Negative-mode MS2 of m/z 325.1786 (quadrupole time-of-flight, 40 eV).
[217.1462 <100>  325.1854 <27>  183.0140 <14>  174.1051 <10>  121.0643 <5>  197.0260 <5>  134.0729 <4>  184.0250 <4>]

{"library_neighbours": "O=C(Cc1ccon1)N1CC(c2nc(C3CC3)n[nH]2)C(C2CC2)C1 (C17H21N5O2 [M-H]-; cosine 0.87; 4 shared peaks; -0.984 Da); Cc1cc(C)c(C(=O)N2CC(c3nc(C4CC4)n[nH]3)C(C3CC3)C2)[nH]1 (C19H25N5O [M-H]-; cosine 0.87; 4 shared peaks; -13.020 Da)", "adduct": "[M-H]-", "formula": "C17H22N6O", "fragments": "217.1462 C12H17N4-; 174.1051 C10H12N3-; 134.0729 C7H8N3-; 121.0643 C8H9O-", "smiles": "O=C(Cn1cccn1)N1CC(c2nc(C3CC3)n[nH]2)C(C2CC2)C1"}
